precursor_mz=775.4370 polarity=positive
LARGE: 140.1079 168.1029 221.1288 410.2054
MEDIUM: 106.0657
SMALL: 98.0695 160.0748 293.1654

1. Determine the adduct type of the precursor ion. [2M+H]+
2. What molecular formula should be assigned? C21H29N3O4
3. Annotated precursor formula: C42H59N6O8+
4. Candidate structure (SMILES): CC(NC(=O)C1CCCC1)C(=O)Nc1ccc(CC(=O)N2CCOCC2)cc1
5. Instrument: Bruker timsTOF Pro 2
6. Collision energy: 60 eV
7. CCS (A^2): 284.4
